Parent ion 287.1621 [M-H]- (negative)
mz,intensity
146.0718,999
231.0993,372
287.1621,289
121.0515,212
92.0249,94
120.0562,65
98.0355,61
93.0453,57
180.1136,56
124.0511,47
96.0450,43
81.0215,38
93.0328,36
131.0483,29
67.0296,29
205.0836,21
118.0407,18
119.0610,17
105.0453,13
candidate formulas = C14H28N2S2 (-0.1 ppm), C19H22F2 (+1.5 ppm), C14H20N6O (-1.7 ppm), C9H20F4N6 (+2.8 ppm); 6 CHNOPSFCl formulas within 5 ppm
formula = C14H20N6O
rdbe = 8
groups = amide, pyrazole
smiles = CN(C(=O)c1n[nH]nc1-c1ccnn1C)C1CC(C)(C)C1
instrument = Orbitrap ID-X
collision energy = NCE 45%
